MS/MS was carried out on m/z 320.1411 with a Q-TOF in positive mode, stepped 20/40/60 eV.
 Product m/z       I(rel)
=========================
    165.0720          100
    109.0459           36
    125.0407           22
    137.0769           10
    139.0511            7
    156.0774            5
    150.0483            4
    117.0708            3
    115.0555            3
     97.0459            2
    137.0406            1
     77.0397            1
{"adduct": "[M+H]+", "neutral_mass": "319.1332", "precursor_ion": "C16H19FN3O3+", "fragments": "165.0720 C10H10FO+; 137.0769 C9H10F+; 125.0407 C7H6FO+; 109.0459 C7H6F+", "diagnostic_ions": "109.0459 = fluorobenzyl", "formula": "C16H18FN3O3", "rdbe": "9", "groups": "amide, benzene ring, aryl fluoride", "smiles": "c1(C)noc(CCC(=O)NC2CCCOc3cc(F)ccc32)n1"}
